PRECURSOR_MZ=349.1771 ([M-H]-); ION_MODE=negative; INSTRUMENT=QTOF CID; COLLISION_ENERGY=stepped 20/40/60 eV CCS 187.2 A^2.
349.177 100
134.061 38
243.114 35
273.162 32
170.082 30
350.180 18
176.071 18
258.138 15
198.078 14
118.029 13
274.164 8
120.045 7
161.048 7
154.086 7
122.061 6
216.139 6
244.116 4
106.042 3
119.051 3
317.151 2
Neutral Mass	350.1842
Formula	C18H26N2O5
Precursor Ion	C18H25N2O5-
Fragments	273.162 C16H21N2O2-; 243.114 C14H15N2O2-; 176.071 C10H10NO2-; 170.082 C8H12NO3-; 134.061 C8H8NO-
Smiles	COCC1(C(=O)O)CCCN1CC(=O)N(C)Cc1ccc(OC)cc1
